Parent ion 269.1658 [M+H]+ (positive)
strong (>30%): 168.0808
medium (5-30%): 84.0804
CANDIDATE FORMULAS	C14H21FN2O2 (-0.7 ppm), C9H22ClFN6 (+2.5 ppm), C7H21FN8S (-3.2 ppm), C16H25ClO (-3.2 ppm), C17H20N2O (+3.6 ppm); 7 CHNOPSFCl formulas within 5 ppm
FORMULA	C17H20N2O
DIAGNOSTIC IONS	84.0804 = tetrahydropyridinium (piperidine type)
GROUPS	secondary amine; benzene ring; pyridine; piperidine
SMILES	c1ccc(C(OC2CCNCC2)c2ccccn2)cc1
INSTRUMENT	Orbitrap ID-X
COLLISION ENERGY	30% (normalized)
